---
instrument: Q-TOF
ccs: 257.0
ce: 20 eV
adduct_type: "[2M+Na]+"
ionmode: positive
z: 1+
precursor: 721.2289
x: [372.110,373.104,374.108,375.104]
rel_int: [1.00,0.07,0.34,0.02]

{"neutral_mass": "349.1193", "formula": "C17H20ClN3O3"}
